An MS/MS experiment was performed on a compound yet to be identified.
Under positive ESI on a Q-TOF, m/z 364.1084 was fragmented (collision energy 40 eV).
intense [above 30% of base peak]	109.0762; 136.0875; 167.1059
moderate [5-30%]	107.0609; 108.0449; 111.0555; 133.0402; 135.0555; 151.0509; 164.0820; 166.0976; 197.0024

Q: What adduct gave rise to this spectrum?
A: [M+H]+
Q: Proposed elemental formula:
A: C15H17N5O4S
Q: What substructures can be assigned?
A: sulfonamide, pyridine, morpholine, pyrazole
Q: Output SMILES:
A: Cc1noc2ncc(S(=O)(=O)N3CCOC(c4cnn(C)c4)C3)cc12
Q: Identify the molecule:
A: 2-(1-methyl-1H-pyrazol-4-yl)-4-({3-methyl-[1,2]oxazolo[5,4-b]pyridin-5-yl}sulfonyl)morpholine
